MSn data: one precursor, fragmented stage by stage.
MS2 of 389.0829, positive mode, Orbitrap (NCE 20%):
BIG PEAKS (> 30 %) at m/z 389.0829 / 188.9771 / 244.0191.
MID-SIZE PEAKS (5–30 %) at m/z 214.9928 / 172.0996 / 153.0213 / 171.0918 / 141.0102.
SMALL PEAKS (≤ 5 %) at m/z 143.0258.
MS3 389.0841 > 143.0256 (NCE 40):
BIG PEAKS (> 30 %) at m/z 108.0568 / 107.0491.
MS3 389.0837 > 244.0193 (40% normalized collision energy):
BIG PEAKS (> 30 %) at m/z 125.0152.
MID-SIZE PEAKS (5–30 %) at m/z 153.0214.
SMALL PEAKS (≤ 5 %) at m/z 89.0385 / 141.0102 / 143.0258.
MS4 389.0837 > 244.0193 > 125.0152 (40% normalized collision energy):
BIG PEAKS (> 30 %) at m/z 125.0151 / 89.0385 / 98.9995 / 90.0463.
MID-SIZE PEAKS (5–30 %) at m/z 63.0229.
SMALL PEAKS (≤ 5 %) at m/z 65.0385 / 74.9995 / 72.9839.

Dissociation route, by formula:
C18H18ClN4O2S+ -(C8H7N3)-> C10H11ClNO2S+ -(C3H5NO2S)-> C7H6Cl+
1. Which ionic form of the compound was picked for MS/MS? [M+H]+
2. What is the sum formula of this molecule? C18H17ClN4O2S
3. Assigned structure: Cc1ccc(Cl)cc1S(=O)(=O)N1CC(n2cc(-c3ccccc3)nn2)C1
